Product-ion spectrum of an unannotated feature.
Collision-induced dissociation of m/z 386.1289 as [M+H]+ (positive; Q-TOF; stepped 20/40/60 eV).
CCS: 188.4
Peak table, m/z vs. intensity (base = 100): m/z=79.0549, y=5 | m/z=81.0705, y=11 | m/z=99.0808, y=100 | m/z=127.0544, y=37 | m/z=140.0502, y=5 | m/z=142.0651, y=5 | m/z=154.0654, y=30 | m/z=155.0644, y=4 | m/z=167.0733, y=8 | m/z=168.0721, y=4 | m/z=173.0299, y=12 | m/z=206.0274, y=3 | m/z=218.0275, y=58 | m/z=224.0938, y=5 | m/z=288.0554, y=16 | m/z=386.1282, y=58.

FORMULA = C18H19N5O3S
SMILES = O=S1(=O)c2cccc3cccc(c23)N1Cc1nnnn1CC1CCOCC1
